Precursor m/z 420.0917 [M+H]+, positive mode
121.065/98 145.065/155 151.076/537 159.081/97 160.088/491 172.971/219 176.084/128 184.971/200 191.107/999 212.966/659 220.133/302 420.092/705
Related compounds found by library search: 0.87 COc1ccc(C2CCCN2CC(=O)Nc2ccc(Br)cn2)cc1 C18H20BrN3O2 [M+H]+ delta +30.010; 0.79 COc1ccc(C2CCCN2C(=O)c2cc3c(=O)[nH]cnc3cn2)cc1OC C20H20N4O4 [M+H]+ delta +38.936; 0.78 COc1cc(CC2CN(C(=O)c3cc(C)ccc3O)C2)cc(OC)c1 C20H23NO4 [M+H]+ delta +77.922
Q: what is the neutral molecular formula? C19H22BrN3O3
Annotate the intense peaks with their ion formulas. 212.966 C7H6BrN2O+; 191.107 C12H15O2+; 151.076 C9H11O2+
Functional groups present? amide, methoxy, tertiary amine, benzene ring, pyridine, pyrrolidine, aryl bromide
What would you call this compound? N-(5-bromopyridin-2-yl)-2-[2-(3,4-dimethoxyphenyl)pyrrolidin-1-yl]acetamide
Structure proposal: COc1ccc(C2CCCN2CC(=O)Nc2ccc(Br)cn2)cc1OC
Which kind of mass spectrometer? Bruker timsTOF Pro 2
Energy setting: stepped 20/40/60 eV
CCS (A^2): 193.0
